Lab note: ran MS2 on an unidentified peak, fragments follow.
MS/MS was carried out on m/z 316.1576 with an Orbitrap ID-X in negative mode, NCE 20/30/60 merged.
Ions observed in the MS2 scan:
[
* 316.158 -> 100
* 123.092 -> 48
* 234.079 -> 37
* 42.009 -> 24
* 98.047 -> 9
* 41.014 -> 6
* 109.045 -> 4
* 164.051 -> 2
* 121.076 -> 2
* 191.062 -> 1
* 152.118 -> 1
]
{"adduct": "[M-H]-", "neutral_mass": "317.1652", "precursor_ion": "C16H19FN5O-", "fragments": "234.079 C10H9FN5O-; 109.045 C7H6F-; 98.047 C2H4N5-", "formula": "C16H20FN5O", "rdbe": "9", "groups": "amide, benzene ring, aryl fluoride", "smiles": "C1CCCC(n2nnnc2CNC(=O)Cc2ccc(F)cc2)C1"}
